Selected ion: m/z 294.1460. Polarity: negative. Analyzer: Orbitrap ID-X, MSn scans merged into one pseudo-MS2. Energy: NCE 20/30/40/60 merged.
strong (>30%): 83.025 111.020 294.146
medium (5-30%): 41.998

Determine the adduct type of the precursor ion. [M-H]-. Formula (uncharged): C14H21N3O4. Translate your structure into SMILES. COC1CCCC(NC(=O)CCn2cc[nH]c(=O)c2=O)C1.
